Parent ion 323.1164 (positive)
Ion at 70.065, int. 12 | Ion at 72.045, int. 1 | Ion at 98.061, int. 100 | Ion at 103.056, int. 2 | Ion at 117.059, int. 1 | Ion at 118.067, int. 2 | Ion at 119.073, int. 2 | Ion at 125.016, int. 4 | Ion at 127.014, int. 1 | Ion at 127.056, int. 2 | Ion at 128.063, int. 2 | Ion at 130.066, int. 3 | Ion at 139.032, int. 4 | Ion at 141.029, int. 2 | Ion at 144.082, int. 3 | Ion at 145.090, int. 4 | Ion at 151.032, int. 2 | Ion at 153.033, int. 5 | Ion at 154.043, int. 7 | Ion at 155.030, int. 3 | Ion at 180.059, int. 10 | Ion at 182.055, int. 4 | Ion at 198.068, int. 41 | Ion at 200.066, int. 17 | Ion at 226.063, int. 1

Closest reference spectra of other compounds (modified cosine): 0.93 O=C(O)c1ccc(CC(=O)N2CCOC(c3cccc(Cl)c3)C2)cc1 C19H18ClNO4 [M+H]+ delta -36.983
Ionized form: [M+H]+
Possible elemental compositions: C16H19ClN2O3 (+2.2 ppm), C8H17F3N4O6 (-2.8 ppm), C11H16F6N2O2 (-7.7 ppm); 61 CHNOPSFCl formulas within 10 ppm
Which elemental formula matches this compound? C16H19ClN2O3
Annotated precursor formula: C16H20ClN2O3+
Groups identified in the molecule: amide, lactam, benzene ring, morpholine, aryl chloride
Resolved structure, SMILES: O=C1CCCC(C(=O)N2CCOC(c3cccc(Cl)c3)C2)N1
Which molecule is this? (6R)-6-[2-(3-chlorophenyl)morpholine-4-carbonyl]piperidin-2-one
Which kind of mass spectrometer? Bruker timsTOF Pro 2
CE: 40 eV
Collision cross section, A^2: 171.4
